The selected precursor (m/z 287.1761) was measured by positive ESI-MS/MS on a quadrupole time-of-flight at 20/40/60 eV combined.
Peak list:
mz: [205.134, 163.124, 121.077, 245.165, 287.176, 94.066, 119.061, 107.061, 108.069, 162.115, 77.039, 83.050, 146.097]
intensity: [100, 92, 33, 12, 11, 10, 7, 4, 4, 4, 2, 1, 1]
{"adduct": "[M+H]+", "neutral_mass": "286.1681", "precursor_ion": "C17H23N2O2+", "fragments": "245.165 C15H21N2O+; 205.134 C12H17N2O+; 163.124 C10H15N2+; 121.077 C7H9N2+; 94.066 C6H8N+", "neutral_losses": "C2H2O (ketene) to 245.165", "formula": "C17H22N2O2", "rdbe": "8", "groups": "amide; benzene ring", "smiles": "CC(=O)N1CC(C)CN(C(=O)C2CCC2)c2ccccc21"}
